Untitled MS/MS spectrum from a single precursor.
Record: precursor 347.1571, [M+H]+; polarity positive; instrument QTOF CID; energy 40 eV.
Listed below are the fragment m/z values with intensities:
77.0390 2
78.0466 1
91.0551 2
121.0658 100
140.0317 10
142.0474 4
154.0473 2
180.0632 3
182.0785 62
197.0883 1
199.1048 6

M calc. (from [M+H]+): 347.1571 - 1.0073 = 346.1498 Da
Taking C19H20F2N2O2 from the 66 candidates at 10 ppm (+1.6 ppm error, RDBE 10).
Main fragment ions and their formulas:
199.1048 C10H13F2N2+, loss of C9H8O2
182.0785 C10H10F2N+, loss of C9H11NO2
142.0474 C7H6F2N+, loss of C12H15NO2
140.0317 C7H4F2N+, loss of C12H17NO2
Substructures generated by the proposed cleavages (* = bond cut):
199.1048 *NC1CCN(c2ccc(F)cc2F)C1
182.0785 *C1CCN(c2ccc(F)cc2F)C1
Formula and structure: C19H20F2N2O2; COc1ccc(CC(=O)NC2CCN(c3ccc(F)cc3F)C2)cc1
